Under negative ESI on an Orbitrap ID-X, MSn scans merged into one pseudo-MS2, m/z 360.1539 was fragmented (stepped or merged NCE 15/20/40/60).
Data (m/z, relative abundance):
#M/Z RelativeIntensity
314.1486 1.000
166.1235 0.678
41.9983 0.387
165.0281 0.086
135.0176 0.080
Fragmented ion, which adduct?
[M+HCOO]-
Molecular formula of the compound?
C15H20F3N3O
Looking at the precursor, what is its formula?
C16H21F3N3O3-
Interpreted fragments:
314.1486 C15H19F3N3O-, 166.1235 C10H16NO-, 41.9983 CNO-
Calculate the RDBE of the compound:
6
Structure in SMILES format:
O=C(NCc1ncc(C(F)(F)F)[nH]1)C1CC1C1CCCCC1
Which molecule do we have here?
2-cyclohexyl-N-{[4-(trifluoromethyl)-1H-imidazol-2-yl]methyl}cyclopropane-1-carboxamide
